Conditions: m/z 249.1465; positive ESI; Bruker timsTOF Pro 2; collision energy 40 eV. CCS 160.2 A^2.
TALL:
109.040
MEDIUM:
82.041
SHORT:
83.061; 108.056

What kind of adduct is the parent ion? [M+H]+
Formula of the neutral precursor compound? C11H16N6O
Candidate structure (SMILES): CC(C)n1ncnc1CNC(=O)c1ccnn1C
